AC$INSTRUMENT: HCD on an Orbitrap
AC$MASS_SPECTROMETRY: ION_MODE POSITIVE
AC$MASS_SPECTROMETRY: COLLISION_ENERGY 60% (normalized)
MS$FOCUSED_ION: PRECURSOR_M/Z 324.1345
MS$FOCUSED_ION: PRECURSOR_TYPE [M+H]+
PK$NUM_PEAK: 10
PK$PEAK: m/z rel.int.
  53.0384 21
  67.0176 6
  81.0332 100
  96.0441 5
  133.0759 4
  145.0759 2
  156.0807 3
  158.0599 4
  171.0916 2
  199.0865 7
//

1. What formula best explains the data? C18H17N3O3
2. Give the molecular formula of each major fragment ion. 199.0865 C12H11N2O+; 158.0599 C10H8NO+; 133.0759 C8H9N2+; 96.0441 C5H6NO+; 81.0332 C5H5O+; 67.0176 C4H3O+; 53.0384 C4H5+
3. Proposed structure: Cc1ccc(-c2noc(C3CC(=O)N(Cc4ccco4)C3)n2)cc1
